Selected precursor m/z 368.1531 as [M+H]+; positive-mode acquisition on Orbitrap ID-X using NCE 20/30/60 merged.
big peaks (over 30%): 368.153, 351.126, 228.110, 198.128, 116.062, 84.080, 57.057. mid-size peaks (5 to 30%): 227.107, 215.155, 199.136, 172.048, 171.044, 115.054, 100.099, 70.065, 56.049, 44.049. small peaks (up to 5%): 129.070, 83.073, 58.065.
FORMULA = C21H22ClN3O
SMILES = c12ccccc1CC(N1CCCC(N)C1)C2Oc1ccc(C#N)cc1Cl
